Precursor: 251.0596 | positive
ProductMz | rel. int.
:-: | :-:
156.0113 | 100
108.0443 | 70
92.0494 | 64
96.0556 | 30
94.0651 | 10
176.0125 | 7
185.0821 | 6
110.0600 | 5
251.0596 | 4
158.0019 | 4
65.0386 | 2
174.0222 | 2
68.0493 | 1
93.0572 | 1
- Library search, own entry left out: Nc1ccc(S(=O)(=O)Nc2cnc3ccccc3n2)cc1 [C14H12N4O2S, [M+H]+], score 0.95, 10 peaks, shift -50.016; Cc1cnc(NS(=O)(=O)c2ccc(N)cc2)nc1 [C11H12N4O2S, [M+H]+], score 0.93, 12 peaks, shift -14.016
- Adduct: [M+H]+
- Formulas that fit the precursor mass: C10H10N4O2S (-0.5 ppm), C9H12ClFN2O3 (+1.1 ppm), C5H10F4N4OS (+4.7 ppm); 15 CHNOPSFCl formulas within 5 ppm
- Formula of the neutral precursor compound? C10H10N4O2S
- formula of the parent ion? C10H11N4O2S+
- Assign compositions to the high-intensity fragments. 156.0113 C6H6NO2S+; 96.0556 C4H6N3+; 92.0494 C6H6N+
- Which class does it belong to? Benzenoids > Benzene and substituted derivatives > Benzenesulfonamides
- What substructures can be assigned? aniline nitrogen, sulfonamide, benzene ring, pyrimidine
- Inferred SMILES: Nc1ccc(S(=O)(=O)Nc2ncccn2)cc1
- Best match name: sulfadiazine
- Instrument: Orbitrap ID-X
- Collision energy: NCE 30
